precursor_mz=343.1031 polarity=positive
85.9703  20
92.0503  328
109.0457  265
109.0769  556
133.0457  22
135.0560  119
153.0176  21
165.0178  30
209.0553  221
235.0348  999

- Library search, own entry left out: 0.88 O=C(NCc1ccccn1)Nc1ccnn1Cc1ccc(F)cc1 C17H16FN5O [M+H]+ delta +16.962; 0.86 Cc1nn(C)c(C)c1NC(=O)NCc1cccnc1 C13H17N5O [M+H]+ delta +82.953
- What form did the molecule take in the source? [M+H]+
- What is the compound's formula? C17H15FN4OS
- Determine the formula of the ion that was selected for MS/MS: C17H16FN4OS+
- Fragment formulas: 235.0348 C11H8FN2OS+; 209.0553 C10H10FN2S+; 135.0560 C7H7N2O+; 109.0457 C7H6F+
- What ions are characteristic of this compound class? 109.0457 = fluorobenzyl
- State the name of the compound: 3-{5-[(3-fluorophenyl)methyl]-1,3-thiazol-2-yl}-1-[(pyridin-2-yl)methyl]urea
- Which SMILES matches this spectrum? O=C(NCc1ccccn1)Nc1ncc(Cc2cccc(F)c2)s1
- MS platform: Bruker timsTOF Pro 2
- Energy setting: 20/40/60 eV combined
- CCS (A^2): 184.4
